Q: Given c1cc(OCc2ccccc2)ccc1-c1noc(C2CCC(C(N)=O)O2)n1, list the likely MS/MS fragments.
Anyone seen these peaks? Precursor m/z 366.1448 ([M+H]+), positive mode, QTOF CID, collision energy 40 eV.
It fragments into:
**over 30%** 86.061 [C4H8NO+] / 114.056 [C5H8NO2+]
**5 to 30%** 69.035 [C4H5O+] / 91.055 [C7H7+] / 225.104 [C14H13N2O+]
**up to 5%** 134.048 [C7H6N2O+] / 155.086 [C12H11+]
CCS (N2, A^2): 193.9
